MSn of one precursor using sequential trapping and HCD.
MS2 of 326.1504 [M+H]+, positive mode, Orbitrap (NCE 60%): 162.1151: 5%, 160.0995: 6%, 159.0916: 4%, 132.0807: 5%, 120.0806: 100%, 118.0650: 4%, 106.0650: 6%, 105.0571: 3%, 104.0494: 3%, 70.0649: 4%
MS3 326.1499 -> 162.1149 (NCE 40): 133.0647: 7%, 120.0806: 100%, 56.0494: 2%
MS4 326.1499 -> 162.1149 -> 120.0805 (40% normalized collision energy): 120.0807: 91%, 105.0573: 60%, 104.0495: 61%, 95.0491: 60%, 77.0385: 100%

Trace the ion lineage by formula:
C18H20N3O3+ -(C8H6NO3)-> C10H14N2+ -(C2H4N)-> C8H10N+
- Anyone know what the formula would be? C18H19N3O3
- In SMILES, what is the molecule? o1cc(OCC#N)c(=O)cc1CN1CCN(c2ccccc2)CC1
